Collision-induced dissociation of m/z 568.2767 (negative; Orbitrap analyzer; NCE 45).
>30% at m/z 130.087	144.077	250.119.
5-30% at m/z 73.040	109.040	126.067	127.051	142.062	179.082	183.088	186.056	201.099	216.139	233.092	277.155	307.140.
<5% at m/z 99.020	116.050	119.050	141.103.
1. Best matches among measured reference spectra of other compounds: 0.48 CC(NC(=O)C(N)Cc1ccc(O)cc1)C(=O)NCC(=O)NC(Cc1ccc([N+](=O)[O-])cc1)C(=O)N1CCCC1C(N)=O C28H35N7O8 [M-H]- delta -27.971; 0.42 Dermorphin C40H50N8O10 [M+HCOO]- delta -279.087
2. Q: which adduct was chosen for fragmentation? [M-H]-
3. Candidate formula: C29H39N5O7
4. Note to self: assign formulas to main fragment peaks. 250.119 C12H16N3O3-; 216.139 C14H18NO-; 201.099 C7H13N4O3-; 183.088 C7H11N4O2-; 179.082 C9H11N2O2-; 144.077 C5H10N3O2-; 130.087 C6H12NO2-; 109.040 C5H5N2O-
5. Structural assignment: CC(C)CC(NC(=O)C(Cc1ccccc1)NC(=O)CNC(=O)C(C)NC(=O)C(N)Cc1ccc(O)cc1)C(=O)O
6. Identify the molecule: DADLE
